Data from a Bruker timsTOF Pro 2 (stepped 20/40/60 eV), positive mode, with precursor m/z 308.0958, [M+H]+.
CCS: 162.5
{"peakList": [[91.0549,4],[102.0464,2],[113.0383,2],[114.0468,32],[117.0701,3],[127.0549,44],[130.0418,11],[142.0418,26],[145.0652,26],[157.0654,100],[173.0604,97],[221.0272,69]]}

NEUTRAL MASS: 307.0878
FORMULA: C15H17NO4S
FRAGMENTS: 221.0272 C11H9O3S+, 157.0654 C11H9O+, 127.0549 C10H7+
RDBE: 8
SMILES: COc1ccc(S(=O)(=O)N2CCOCC2)c2ccccc12
